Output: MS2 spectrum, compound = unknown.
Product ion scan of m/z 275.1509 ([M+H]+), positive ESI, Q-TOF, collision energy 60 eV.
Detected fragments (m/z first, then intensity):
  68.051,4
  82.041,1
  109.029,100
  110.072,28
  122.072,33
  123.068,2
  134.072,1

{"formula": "C14H18N4O2", "groups": "amide; furan", "smiles": "Cc1ccc(C(=O)NCc2nnc(C3CCC3)n2C)o1", "name": "N-[(5-cyclobutyl-4-methyl-4H-1,2,4-triazol-3-yl)methyl]-5-methylfuran-2-carboxamide"}
